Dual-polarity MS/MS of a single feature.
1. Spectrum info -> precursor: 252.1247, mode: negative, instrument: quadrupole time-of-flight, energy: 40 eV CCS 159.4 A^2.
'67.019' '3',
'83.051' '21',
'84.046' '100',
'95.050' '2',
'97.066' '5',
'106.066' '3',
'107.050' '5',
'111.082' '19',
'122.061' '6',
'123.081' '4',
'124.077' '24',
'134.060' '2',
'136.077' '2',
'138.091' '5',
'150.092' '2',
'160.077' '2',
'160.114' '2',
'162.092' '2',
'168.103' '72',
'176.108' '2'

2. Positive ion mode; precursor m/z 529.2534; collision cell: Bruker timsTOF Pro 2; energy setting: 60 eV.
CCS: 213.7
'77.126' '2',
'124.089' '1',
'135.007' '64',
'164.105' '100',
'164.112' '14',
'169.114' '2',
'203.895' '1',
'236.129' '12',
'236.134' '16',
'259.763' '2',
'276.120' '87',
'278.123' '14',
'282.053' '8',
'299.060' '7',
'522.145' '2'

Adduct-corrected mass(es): 253.1320 from 252.1247 as [M-H]-; 253.1321 from 529.2534 as [2M+Na]+.
Neutral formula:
C13H19NO4
Label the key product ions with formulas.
from the [M-H]- precursor, 168.103 C9H14NO2-; 124.077 C7H10NO-; 111.082 C7H11O-; 84.046 C4H6NO-; 83.051 C5H7O-
Canonical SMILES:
C1CC(CN(C(=O)C2CC2C(=O)O)C2CC2)CO1
